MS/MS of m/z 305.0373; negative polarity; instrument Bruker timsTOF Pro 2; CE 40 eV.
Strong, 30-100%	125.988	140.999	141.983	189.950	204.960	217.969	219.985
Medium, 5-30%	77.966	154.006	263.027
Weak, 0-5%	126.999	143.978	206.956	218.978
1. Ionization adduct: [M-H]-
2. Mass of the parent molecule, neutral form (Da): 306.0441
3. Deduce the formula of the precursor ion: C11H14ClN2O4S-
4. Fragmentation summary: 219.985 C7H7ClNO3S-, 217.969 C7H5ClNO3S-, 189.950 C6H3ClO3S-
5. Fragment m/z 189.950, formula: C6H3ClO3S-
6. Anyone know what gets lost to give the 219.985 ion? C4H7NO
7. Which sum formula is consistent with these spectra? C11H15ClN2O4S
8. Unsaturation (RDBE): 5
9. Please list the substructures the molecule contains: amide; methoxy; sulfonamide; benzene ring; aryl chloride
10. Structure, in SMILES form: c1(OC)ccc(S(=O)(=O)NCCNC(C)=O)cc1Cl
